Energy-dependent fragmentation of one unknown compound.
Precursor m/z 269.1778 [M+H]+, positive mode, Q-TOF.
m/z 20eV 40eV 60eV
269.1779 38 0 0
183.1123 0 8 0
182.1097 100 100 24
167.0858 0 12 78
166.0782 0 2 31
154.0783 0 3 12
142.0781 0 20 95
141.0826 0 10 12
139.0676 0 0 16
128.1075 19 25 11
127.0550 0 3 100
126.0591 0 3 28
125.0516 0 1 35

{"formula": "C13H21FN4O", "smiles": "C1CN(CC(C)Nc2ncnc(CC)c2F)CCO1"}
